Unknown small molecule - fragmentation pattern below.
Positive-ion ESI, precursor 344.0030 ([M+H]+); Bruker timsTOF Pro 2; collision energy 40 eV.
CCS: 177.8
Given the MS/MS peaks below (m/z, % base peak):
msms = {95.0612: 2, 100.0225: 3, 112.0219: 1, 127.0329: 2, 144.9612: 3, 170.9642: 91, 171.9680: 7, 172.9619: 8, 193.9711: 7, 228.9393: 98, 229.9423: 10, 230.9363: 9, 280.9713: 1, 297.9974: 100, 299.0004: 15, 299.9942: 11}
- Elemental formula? C13H11Cl2N3O2S
- Molecular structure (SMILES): C1CC(C(=O)O)N(c2nnc(-c3cc(Cl)cc(Cl)c3)s2)C1
